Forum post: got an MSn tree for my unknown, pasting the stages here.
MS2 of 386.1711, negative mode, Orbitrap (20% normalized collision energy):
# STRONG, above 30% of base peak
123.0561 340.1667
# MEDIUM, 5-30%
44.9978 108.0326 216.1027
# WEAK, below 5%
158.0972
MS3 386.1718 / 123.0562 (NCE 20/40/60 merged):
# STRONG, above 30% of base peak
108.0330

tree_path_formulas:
C20H24N3O5-, minus C14H17NO4 gives C6H7N2O-
{"adduct": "[M+HCOO]-", "formula": "C19H23N3O3", "smiles": "COc1ccc(NC(=O)NC(CC2CCOC2)c2ccccc2)cn1"}
